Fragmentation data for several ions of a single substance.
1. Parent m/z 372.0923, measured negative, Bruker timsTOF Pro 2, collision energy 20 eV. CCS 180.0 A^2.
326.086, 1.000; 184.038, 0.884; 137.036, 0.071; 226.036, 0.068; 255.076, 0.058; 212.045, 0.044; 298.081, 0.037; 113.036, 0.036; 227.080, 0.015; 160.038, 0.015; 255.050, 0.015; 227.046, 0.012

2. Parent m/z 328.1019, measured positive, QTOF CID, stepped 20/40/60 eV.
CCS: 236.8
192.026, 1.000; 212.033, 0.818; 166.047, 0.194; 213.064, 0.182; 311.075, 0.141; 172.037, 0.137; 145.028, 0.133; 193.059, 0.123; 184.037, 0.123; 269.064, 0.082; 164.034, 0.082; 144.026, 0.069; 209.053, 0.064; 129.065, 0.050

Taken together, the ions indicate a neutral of 327.0941 from 372.0923 as [M+HCOO]-; 327.0946 from 328.1019 as [M+H]+.
{"formula": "C13H12F3N5O2", "fragments": "from the [M+H]+ precursor, 311.075 C13H10F3N4O2+; 269.064 C11H8F3N4O+", "smiles": "c1cccc(-n2cc(C(=O)NCCC(N)=O)nn2)c1C(F)(F)F", "name": "3-({1-[2-(trifluoromethyl)phenyl]-1H-1,2,3-triazol-4-yl}formamido)propanamide"}
